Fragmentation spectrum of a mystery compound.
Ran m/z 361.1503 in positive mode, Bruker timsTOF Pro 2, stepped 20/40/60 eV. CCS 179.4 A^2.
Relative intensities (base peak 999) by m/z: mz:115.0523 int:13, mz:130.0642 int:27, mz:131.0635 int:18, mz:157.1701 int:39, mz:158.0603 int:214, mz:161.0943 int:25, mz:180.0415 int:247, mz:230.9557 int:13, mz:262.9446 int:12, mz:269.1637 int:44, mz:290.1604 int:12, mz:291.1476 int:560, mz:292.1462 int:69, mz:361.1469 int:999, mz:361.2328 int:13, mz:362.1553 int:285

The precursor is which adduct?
[M+Na]+
Composition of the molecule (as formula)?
C18H21F3N2O
Substructures:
tertiary amine; benzene ring; pyridine; pyrrolidine; trifluoromethyl
Q: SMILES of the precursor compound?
CCCC1(C(F)(F)F)CCCN1Cc1cc2ccccc2[nH]c1=O
Title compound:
3-{[2-propyl-2-(trifluoromethyl)pyrrolidin-1-yl]methyl}-1,2-dihydroquinolin-2-one
